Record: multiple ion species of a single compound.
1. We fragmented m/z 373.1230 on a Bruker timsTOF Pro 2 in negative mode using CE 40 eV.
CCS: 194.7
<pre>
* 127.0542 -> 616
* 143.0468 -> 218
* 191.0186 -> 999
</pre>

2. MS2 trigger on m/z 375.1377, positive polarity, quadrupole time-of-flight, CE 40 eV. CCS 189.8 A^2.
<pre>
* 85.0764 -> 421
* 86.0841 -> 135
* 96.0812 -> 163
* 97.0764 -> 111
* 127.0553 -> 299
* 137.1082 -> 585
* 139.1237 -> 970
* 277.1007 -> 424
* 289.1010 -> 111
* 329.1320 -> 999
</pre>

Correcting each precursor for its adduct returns 374.1303 from 373.1230 as [M-H]-, 374.1304 from 375.1377 as [M+H]+.
FORMULA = C19H22N2O4S
FRAGMENTS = from the [M+H]+ precursor, 329.1320 C18H21N2O2S+, 277.1007 C14H17N2O2S+, 139.1237 C8H15N2+, 137.1082 C8H13N2+, 85.0764 C4H9N2+
SMILES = O=C(O)C(C1CC1)N1CCN(S(=O)(=O)c2ccc3ccccc3c2)CC1
